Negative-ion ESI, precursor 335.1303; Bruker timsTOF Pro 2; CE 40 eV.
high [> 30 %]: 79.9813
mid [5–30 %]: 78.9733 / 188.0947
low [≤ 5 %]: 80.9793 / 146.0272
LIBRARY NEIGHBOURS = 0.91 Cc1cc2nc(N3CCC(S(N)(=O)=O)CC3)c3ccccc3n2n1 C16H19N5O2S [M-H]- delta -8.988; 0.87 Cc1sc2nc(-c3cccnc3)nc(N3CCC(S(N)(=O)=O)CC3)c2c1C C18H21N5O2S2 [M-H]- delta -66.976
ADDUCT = [M-H]-
CANDIDATE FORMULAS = C14H20N6O2S (+2.2 ppm), C19H22F2OS (+4.9 ppm), C16H21ClN4O2 (+6.8 ppm), C19H20N4S (-9.8 ppm); 64 CHNOPSFCl formulas within 10 ppm
FORMULA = C14H20N6O2S
SMILES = n1nc(N2CCC(S(N)(=O)=O)CC2)ccc1-n1nc(C)cc1C
